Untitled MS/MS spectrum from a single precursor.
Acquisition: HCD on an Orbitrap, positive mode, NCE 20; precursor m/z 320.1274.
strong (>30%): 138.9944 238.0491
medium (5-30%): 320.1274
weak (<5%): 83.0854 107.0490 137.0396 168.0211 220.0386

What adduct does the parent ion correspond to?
[M+H]+
Annotate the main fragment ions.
238.0491 C9H9ClN5O+, 220.0386 C9H7ClN5+, 168.0211 C8H7ClNO+, 138.9944 C7H4ClO+
Fragment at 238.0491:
C9H9ClN5O+
Interpret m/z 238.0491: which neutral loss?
C6H10
Formula:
C15H18ClN5O
Q: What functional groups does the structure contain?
amide; benzene ring; aryl chloride
Resolved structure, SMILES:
n1nnc(CNC(=O)c2ccccc2Cl)n1C1CCCCC1
